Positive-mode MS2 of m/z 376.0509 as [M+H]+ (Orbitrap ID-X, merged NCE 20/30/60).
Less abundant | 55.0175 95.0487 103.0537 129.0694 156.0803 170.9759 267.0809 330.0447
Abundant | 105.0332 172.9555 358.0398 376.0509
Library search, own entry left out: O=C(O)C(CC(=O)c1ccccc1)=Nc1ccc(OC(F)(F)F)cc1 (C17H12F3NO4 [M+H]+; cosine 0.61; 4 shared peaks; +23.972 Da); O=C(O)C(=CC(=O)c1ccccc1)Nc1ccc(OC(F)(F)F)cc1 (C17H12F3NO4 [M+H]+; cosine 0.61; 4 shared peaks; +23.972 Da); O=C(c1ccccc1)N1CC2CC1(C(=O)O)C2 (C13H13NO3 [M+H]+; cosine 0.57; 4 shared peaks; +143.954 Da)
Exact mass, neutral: 375.0429
Molecular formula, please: C19H15Cl2NO3
Write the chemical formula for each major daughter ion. 358.0398 C19H14Cl2NO2+; 330.0447 C18H14Cl2NO+; 267.0809 C17H14ClN+; 156.0803 C11H10N+; 55.0175 C3H3O+
Tentative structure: O=C(O)CCCc1nc(-c2ccc(Cl)c(Cl)c2)c(-c2ccccc2)o1
